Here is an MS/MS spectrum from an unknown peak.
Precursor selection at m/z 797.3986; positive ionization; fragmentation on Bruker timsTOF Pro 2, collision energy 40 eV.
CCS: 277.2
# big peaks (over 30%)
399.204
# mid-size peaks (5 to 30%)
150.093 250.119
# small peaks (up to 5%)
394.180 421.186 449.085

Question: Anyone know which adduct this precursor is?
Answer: [2M+H]+
Question: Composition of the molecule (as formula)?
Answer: C21H26N4O4
Question: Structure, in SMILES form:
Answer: COc1ccc(C)cc1N1CC(C(=O)Nc2cnn(CC3CCCO3)c2)CC1=O
Question: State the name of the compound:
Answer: 1-(2-methoxy-5-methylphenyl)-5-oxo-N-{1-[(oxolan-2-yl)methyl]-1H-pyrazol-4-yl}pyrrolidine-3-carboxamide
